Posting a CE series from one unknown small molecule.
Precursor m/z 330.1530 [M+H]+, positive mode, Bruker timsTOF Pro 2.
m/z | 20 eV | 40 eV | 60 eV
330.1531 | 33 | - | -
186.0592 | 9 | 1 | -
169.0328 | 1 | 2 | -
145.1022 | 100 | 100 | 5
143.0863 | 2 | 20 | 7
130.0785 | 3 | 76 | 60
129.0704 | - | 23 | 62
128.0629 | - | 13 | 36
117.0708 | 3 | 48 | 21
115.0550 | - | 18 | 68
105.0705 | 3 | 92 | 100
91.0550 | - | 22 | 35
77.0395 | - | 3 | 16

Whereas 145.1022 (C11H13+) is the most intense fragment under gentle conditions, 105.0705 (C8H9+) prevails under harsh ones.
- What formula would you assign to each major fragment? 145.1022 C11H13+, 143.0863 C11H11+, 130.0785 C10H10+, 129.0704 C10H9+, 128.0629 C10H8+, 117.0708 C9H9+, 115.0550 C9H7+, 105.0705 C8H9+
- Suggest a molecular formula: C19H23NO2S
- Resolved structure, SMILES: Cc1ccccc1C1CC(NCc2ccc(S(C)(=O)=O)cc2)C1
